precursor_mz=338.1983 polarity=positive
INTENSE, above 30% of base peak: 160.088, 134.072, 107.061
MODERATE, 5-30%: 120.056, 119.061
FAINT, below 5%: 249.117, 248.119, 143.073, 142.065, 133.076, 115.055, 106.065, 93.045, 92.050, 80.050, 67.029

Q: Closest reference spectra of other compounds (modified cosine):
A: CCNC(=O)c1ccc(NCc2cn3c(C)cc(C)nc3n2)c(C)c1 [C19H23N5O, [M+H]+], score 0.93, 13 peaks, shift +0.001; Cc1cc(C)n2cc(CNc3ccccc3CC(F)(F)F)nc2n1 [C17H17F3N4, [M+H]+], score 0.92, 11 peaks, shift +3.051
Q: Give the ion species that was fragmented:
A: [M+H]+
Q: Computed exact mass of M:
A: 337.1903
Q: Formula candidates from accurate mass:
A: C16H32FNOS2 (+0.3 ppm), C19H23N5O (+2.3 ppm), C13H25F2N5O3 (-4.5 ppm); 22 CHNOPSFCl formulas within 10 ppm
Q: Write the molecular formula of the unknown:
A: C19H23N5O
Q: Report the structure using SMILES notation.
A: C(=O)(c1ccc(NCc2cn3c(C)cc(C)nc3n2)cc1C)N(C)C
Q: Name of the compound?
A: 4-[({5,7-dimethylimidazo[1,2-a]pyrimidin-2-yl}methyl)amino]-N,N,2-trimethylbenzamide
Q: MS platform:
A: Bruker timsTOF Pro 2
Q: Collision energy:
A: 60 eV
Q: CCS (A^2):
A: 185.2
